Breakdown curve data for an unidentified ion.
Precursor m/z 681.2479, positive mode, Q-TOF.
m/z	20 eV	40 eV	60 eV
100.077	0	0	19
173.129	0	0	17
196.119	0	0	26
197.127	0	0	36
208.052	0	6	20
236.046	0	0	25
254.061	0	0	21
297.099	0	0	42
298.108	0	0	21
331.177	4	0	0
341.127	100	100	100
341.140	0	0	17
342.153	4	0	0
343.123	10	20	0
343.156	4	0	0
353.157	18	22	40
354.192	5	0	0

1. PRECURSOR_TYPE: [2M+H]+
2. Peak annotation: 341.127 C16H22ClN2O4+, 297.099 C14H18ClN2O3+, 236.046 C12H11ClNO2+, 208.052 C11H11ClNO+, 197.127 C10H17N2O2+, 173.129 C8H17N2O2+, 100.077 C5H10NO+
3. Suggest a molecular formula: C16H21ClN2O4
4. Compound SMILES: O=C(COc1ccccc1Cl)N1CC(O)C(N2CCOCC2)C1
5. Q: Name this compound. rac-2-(2-chlorophenoxy)-1-[(3R,4R)-3-hydroxy-4-(morpholin-4-yl)pyrrolidin-1-yl]ethan-1-one
